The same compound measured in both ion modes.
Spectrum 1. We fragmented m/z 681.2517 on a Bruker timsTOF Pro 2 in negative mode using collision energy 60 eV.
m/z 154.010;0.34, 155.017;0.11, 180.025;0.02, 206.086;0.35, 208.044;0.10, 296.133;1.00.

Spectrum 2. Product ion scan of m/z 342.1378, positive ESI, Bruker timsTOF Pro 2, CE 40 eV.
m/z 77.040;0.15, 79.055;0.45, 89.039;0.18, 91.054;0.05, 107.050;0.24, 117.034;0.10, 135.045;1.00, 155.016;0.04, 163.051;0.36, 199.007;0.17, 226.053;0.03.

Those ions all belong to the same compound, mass 341.1295 from 681.2517 as [2M-H]-; 341.1305 from 342.1378 as [M+H]+.
Question: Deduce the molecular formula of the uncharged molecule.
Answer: C16H23NO5S
Question: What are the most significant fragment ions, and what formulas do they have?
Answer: from the [2M-H]- precursor, 296.133 C15H22NO3S-, 208.044 C10H10NO2S-, 206.086 C8H16NO3S-, 155.017 C7H7O2S-, 154.010 C7H6O2S-
Question: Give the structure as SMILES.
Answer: CCC(C)(C)OC1CN(S(=O)(=O)c2cccc(CC(=O)O)c2)C1
Question: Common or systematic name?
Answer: 2-[3-({3-[(2-methylbutan-2-yl)oxy]azetidin-1-yl}sulfonyl)phenyl]acetic acid
